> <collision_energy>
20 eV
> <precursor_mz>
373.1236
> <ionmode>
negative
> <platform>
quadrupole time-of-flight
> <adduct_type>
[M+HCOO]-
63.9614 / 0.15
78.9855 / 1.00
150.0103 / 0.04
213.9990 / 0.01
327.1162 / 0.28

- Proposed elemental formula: C15H21FN2O3S
- Proposed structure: CS(=O)(=O)Cc1ccc(NCC(=O)N2CCCCC2)cc1F
